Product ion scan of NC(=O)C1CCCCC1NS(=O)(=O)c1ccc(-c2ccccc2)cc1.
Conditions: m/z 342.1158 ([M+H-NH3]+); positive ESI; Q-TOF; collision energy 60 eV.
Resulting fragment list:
strong (>30%): 79.054 [C6H7+] 81.070 [C6H9+] 152.062 [C12H8+]
medium (5-30%): 77.039 [C6H5+] 109.065 [C7H9O+] 141.069 151.055 [C12H7+] 153.073
weak (<5%): 77.046 91.053 [C7H7+] 115.054 127.052
Ion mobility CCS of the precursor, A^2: 186.6
